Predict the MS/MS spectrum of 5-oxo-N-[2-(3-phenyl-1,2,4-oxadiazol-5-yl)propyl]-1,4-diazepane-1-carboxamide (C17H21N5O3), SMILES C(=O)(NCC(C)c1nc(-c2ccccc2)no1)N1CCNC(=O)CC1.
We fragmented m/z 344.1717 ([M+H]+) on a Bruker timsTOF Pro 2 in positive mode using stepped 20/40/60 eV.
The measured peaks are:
# over 30%
86.060 99.056 115.087 230.093 344.172
# 5 to 30%
84.045 87.058 98.060 119.061 141.067 145.041 158.093 174.067 187.088 204.114 226.120
# up to 5%
73.076 77.039 112.040 170.093
Collision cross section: 172.0
